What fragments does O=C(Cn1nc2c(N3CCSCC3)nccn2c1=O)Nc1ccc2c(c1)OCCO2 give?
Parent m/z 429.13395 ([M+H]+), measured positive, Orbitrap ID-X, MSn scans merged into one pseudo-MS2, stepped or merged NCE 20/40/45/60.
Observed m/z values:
ms2:
  56.01302: 6  # C2H2NO+
  66.02111: 5
  67.02895: 4
  120.04293: 29  # C5H4N4+
  133.05074: 6  # C6H5N4+
  147.06636: 15
  148.07412: 20
  154.00674: 10
  161.08203: 6
  164.07044: 7  # C9H10NO2+
  179.03849: 5
  182.03809: 12
  209.04913: 16
  250.07563: 100  # C10H12N5OS+
  278.07062: 6  # C11H12N5O2S+
  429.13325: 82  # C19H21N6O4S+
